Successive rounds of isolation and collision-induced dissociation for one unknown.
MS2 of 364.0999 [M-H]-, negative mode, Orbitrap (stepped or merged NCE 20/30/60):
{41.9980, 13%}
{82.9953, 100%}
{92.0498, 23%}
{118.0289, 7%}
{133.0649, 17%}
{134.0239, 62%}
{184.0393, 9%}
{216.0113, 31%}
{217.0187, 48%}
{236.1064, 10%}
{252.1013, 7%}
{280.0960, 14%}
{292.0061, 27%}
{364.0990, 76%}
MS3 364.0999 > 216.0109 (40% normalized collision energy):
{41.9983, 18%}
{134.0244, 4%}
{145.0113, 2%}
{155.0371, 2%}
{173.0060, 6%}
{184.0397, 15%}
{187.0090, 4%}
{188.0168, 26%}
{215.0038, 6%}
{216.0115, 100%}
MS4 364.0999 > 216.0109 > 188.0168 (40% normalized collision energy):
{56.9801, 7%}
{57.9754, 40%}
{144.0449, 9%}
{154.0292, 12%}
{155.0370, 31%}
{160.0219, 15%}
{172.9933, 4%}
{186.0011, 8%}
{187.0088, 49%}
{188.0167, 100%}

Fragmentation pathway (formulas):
C21H18NO3S- -(C10H12O)-> C11H6NO2S- -(CO)-> C10H6NOS-
- Give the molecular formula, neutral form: C21H19NO3S
- Assigned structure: Cc1ccc(C(=O)COc2cccc(NC(=O)c3cccs3)c2)cc1C
